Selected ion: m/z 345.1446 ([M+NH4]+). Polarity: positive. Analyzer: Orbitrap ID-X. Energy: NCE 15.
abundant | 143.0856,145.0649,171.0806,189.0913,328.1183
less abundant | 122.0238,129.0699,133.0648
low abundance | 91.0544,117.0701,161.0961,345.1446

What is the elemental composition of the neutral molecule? C18H17NO5. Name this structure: 3BDO. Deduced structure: O=[N+]([O-])c1ccccc1OCC1CC(Cc2ccccc2)C(=O)O1.
